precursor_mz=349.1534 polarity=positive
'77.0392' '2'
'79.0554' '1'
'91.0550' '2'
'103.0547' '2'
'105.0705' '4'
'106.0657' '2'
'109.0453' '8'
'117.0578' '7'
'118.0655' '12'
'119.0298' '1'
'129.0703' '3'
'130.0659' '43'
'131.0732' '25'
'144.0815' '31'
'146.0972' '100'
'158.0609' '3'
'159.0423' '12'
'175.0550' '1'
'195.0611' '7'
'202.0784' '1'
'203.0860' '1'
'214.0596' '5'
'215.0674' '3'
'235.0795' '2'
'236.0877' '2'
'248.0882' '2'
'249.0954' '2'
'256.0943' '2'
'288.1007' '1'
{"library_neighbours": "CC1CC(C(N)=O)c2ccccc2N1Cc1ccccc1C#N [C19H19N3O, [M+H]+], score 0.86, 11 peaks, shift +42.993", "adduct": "[M+H]+", "neutral_mass": "348.1449", "candidate_formulas": "C11H26F2N4O2S2 (-1.2 ppm), C19H19F3N2O (+3.4 ppm), C16H23F3N2OS (-6.3 ppm), C16H20N4O5 (+7.9 ppm); 65 CHNOPSFCl formulas within 10 ppm", "formula": "C19H19F3N2O", "fragments": "159.0423 C8H6F3+, 131.0732 C9H9N+, 118.0655 C8H8N+", "smiles": "CC1CC(C(N)=O)c2ccccc2N1Cc1ccccc1C(F)(F)F", "instrument": "Bruker timsTOF Pro 2", "collision_energy": "60 eV"}
